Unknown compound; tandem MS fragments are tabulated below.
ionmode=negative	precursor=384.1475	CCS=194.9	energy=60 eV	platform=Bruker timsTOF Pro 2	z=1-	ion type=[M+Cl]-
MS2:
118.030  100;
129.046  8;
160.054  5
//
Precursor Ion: C21H23ClN3O2-
Formula: C21H23N3O2
Rdbe: 12
Smiles: N#Cc1cccc(OCC(=O)NCc2cccc(CN3CCCC3)c2)c1
